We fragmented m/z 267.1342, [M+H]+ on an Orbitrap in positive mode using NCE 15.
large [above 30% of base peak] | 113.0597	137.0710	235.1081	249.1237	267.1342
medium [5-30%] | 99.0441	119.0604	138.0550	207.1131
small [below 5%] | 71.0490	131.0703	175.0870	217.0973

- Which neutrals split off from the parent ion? H2O (water) to 249.1237
- Which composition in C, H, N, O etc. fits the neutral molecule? C13H18N2O4
- Please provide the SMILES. COCC(C)(CC(=O)O)NC(=O)c1cccc(C)n1
